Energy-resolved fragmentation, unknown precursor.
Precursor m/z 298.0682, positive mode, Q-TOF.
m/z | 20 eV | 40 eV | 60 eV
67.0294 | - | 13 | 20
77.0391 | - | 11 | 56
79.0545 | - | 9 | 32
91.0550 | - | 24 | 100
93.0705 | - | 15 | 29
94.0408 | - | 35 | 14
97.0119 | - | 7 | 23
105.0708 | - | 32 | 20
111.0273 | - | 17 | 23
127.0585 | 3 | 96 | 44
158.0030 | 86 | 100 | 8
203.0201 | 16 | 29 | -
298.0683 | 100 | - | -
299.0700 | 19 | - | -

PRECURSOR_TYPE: [M+H]+. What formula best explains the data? C12H15N3O2S2. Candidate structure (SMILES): CC(C)(C)c1ccc(S(=O)(=O)Nc2ncccn2)s1.
